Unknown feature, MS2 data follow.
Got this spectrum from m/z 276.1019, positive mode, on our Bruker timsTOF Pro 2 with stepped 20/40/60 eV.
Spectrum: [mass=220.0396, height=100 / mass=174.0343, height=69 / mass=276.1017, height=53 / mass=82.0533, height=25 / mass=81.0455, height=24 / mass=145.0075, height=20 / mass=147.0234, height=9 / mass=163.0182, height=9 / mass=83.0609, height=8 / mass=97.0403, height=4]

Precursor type [M+H]+; M(neutral) = 276.1019 - 1.0073 = 275.0946 Da.
Taking C10H17N3O4S from the 33 candidates at 10 ppm (+2.4 ppm error, RDBE 4).
Breaking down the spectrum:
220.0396 C6H10N3O4S+, loss of C4H8
174.0343 C5H8N3O2S+, loss of C5H10O2
147.0234 C4H7N2O2S+, loss of C6H11NO2
145.0075 C4H5N2O2S+, loss of C6H13NO2
83.0609 C4H7N2+, loss of C6H11NO4S
82.0533 C4H6N2+, loss of C6H12NO4S
81.0455 C4H5N2+, loss of C6H13NO4S
Fragments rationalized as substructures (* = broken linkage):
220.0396 *N(CC(=O)O)S(=O)(=O)c1ccnn1C
174.0343 *CN(*)S(=O)(=O)c1ccnn1C
147.0234 *S(=O)(=O)c1ccnn1C
145.0075 *S(=O)(=O)c1ccnn1C
Formula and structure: C10H17N3O4S; CCC(C)N(CC(=O)O)S(=O)(=O)c1ccnn1C
